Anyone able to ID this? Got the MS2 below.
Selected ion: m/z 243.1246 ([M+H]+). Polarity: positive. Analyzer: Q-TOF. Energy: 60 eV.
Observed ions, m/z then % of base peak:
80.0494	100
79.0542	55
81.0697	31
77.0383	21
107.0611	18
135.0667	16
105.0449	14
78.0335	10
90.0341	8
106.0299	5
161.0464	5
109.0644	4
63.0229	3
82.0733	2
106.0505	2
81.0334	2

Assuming [M+H]+, what neutral mass results? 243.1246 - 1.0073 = 242.1173 Da.
With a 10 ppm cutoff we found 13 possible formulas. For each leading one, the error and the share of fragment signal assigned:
C13H14N4O +2.3 ppm, 99%
C10H15FN4O2 -2.4 ppm, 98%
C11H19N2O2P -4.5 ppm, 99%
Equal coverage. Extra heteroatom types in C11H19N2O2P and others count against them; C13H14N4O stands (+2.3 ppm, RDBE 9).
Assigned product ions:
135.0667 C6H7N4+, loss of C7H8O
81.0697 C6H9+, loss of C7H6N4O
80.0494 C5H6N+, loss of C8H9N3O
79.0542 C6H7+, loss of C7H8N4O
77.0383 C6H5+, loss of C7H10N4O; phenyl
Rough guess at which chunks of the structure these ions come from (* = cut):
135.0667 *Nc1ccc2[nH]nnc2c1
81.0697 *C1C2CCCC12
79.0542 *C1C2CCCC12
What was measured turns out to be O=C(Nc1ccc2[nH]nnc2c1)C1C2CCCC21, i.e. C13H14N4O.
